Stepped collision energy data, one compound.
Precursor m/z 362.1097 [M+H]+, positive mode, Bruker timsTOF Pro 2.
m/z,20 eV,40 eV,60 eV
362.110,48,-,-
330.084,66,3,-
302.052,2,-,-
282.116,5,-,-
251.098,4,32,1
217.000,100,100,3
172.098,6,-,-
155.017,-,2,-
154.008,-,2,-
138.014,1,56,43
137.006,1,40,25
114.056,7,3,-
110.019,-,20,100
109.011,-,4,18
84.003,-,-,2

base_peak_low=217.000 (C8H9O3S2+); base_peak_high=110.019 (C6H6S+)
- What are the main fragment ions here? 330.084 C14H20NO4S2+; 217.000 C8H9O3S2+; 138.014 C7H6OS+; 137.006 C7H5OS+; 110.019 C6H6S+; 109.011 C6H5S+
- What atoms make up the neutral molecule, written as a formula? C15H23NO5S2
- What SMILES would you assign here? COCCC1COCCN1C(=O)c1cc(CS(C)(=O)=O)c(C)s1
